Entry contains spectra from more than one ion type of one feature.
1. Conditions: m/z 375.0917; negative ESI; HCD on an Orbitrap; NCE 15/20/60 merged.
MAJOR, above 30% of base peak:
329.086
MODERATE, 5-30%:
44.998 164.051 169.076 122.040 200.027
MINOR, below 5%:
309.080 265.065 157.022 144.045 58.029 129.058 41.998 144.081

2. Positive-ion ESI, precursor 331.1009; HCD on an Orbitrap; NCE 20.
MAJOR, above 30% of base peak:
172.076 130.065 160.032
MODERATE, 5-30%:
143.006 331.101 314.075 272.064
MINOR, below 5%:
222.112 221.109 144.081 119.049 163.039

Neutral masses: 330.0935 from 375.0917 as [M+HCOO]-, 330.0936 from 331.1009 as [M+H]+.
Question: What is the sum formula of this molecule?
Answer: C18H16ClFN2O
Question: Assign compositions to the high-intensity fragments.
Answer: from the [M+HCOO]- precursor, 329.086 C18H15ClFN2O-, 309.080 C18H14ClN2O-, 169.076 C11H9N2-
Question: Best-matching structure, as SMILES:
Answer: O=C(CCc1ccc2[nH]ccc2c1)NCc1ccc(F)c(Cl)c1
Question: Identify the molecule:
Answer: N-[(3-CHLORO-4-FLUOROPHENYL)METHYL]-3-(1H-INDOL-5-YL)PROPANAMIDE
